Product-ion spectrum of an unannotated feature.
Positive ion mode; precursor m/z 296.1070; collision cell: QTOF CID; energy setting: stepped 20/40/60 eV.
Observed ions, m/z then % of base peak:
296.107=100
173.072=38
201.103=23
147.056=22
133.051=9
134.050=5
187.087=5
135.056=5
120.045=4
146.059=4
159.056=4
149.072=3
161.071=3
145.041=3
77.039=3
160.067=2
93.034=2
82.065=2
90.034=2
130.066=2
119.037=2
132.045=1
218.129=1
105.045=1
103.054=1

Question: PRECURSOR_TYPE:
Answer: [M+H]+
Question: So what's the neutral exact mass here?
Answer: 295.0991
Question: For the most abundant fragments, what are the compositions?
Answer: 201.103 C12H13N2O+; 173.072 C10H9N2O+; 147.056 C8H7N2O+
Question: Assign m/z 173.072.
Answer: C10H9N2O+
Question: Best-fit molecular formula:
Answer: C13H17N3O3S
Question: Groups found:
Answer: aniline nitrogen, sulfonamide, benzene ring, piperidine
Question: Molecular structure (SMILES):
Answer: CS(=O)(=O)NC1CCCN(c2nc3ccccc3o2)C1
